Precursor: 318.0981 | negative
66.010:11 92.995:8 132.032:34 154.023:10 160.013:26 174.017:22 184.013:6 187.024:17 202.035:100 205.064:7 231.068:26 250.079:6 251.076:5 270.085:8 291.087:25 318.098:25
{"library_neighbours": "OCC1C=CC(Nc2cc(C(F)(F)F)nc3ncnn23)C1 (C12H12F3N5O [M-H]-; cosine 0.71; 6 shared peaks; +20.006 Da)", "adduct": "[M-H]-", "formula": "C15H12F3N5", "fragments": "291.087 C14H10F3N4-; 231.068 C14H7N4-; 202.035 C6H3F3N5-; 187.024 C6H2F3N4-; 154.023 C6H2F2N3-; 132.032 C5H2N5-", "smiles": "FC(F)(F)c1cc(NCC2Cc3ccccc32)n2ncnc2n1", "instrument": "Bruker timsTOF Pro 2", "collision_energy": "40 eV", "ccs": "172.2"}
